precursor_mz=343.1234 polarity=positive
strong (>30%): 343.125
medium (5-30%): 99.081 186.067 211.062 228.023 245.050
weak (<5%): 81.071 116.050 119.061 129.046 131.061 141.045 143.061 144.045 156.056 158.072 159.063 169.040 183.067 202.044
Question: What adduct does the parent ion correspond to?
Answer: [M+H]+
Question: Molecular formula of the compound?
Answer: C17H18N4O2S
Question: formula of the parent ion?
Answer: C17H19N4O2S+
Question: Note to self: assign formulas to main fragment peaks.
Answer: 245.050 C11H9N4OS+; 228.023 C11H6N3OS+; 99.081 C6H11O+
Question: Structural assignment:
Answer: O=c1[nH]c(SCC2CCOCC2)nc2c1cnn2-c1ccccc1
Question: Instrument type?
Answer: Bruker timsTOF Pro 2
Question: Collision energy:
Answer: 20/40/60 eV combined
Question: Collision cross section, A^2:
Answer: 182.9
